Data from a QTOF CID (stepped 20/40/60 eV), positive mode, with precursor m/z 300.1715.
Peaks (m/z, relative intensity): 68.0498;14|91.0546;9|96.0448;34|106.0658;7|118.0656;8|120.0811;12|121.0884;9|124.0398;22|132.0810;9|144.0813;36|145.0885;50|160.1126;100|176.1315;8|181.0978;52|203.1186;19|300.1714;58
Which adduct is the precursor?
[M+H]+
Predicted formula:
C17H21N3O2
Compound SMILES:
Cc1nc(C)c(C(=O)N2Cc3ccccc3N(C)CC2C)o1
